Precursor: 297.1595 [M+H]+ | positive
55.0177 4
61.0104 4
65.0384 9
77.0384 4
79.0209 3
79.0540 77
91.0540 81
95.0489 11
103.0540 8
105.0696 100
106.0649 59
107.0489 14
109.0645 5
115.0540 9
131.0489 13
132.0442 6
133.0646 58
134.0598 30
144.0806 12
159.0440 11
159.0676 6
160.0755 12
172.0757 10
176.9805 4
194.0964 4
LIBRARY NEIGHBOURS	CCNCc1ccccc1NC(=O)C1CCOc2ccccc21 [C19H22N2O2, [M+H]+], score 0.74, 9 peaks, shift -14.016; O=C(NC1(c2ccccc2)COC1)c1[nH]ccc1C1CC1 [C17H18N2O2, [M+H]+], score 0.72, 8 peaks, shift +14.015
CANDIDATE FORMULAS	C18H20N2O2 (-0.9 ppm), C15H24ClF3 (+1.2 ppm), C10H22ClFN6O (-1.8 ppm), C11H17FN8O (+4.3 ppm), C15H21FN2O3 (-4.7 ppm); 13 CHNOPSFCl formulas within 5 ppm
FORMULA	C18H20N2O2
FRAGMENTS	105.0696 C8H9+; 91.0540 C7H7+; 79.0540 C6H7+
DIAGNOSTIC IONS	91.0540 = benzyl/tropylium
SMILES	CNCc1cccc(NC(=O)C2COc3ccccc3C2)c1
INSTRUMENT	Orbitrap ID-X
COLLISION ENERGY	NCE 60
